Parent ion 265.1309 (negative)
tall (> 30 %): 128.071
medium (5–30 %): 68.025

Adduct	[M-H]-
Formula	C12H18N4O3
Smiles	O=C(O)C1CCCCN1C(=O)CCCn1cncn1
Instrument	Bruker timsTOF Pro 2
Collision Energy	40 eV
Ccs	160.1
